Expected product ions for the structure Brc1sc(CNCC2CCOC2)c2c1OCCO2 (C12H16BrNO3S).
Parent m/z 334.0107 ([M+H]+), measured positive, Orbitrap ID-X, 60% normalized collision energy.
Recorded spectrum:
tall (over 30%):
97.011 109.028 126.013 176.900 232.927
medium (5 to 30%):
81.033 122.890 153.000
